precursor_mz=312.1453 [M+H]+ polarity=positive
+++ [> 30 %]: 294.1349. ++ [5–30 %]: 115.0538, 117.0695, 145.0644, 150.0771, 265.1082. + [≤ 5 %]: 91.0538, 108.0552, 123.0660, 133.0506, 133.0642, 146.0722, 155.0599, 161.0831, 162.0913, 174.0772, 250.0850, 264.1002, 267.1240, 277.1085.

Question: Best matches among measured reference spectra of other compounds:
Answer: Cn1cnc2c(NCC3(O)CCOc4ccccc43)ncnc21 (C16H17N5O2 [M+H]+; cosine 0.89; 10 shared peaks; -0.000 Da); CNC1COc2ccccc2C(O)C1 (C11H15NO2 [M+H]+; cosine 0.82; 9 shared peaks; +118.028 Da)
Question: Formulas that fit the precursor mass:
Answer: C16H17N5O2 (-0.6 ppm), C16H25NOS2 (+0.9 ppm), C8H19ClFN9O (-1.6 ppm), C15H21NO6 (+3.7 ppm); 14 CHNOPSFCl formulas within 5 ppm
Question: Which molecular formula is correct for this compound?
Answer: C16H17N5O2
Question: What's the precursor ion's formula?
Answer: C16H18N5O2+
Question: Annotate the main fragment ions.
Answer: 294.1349 C16H16N5O+, 265.1082 C15H13N4O+, 150.0771 C6H8N5+, 145.0644 C10H9O+, 117.0695 C9H9+
Question: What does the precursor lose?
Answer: H2O (water) to 294.1349
Question: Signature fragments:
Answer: 91.0538 = benzyl/tropylium
Question: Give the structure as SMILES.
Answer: Cn1cnc2c(NCC(O)c3ccc4c(c3)CCO4)ncnc21
Question: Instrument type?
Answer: Orbitrap ID-X
Question: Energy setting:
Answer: stepped or merged NCE 15/20/60
